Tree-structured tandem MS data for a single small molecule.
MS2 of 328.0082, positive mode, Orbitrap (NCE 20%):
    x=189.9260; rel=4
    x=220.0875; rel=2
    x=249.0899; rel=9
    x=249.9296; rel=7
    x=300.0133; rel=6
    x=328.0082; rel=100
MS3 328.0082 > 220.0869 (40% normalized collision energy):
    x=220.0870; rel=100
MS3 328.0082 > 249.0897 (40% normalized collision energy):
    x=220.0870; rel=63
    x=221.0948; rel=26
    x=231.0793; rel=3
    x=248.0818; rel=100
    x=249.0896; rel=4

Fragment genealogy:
C15H11BrN3O+ -(CHBrO)-> C14H10N3+
C15H11BrN3O+ -(Br)-> C15H11N3O+
Ion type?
[M+H]+
Composition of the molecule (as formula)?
C15H10BrN3O
What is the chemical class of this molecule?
Indoles
Candidate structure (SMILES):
O=C1Cc2c([nH]c3ccc(Br)cc23)-c2ncccc2N1
Any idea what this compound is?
1-Azakenpaullone
